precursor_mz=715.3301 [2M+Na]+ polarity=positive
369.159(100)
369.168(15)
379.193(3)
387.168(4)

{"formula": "C19H23FN2O3", "rdbe": "9", "instrument": "Bruker timsTOF Pro 2", "collision_energy": "40 eV", "ccs": "269.3"}
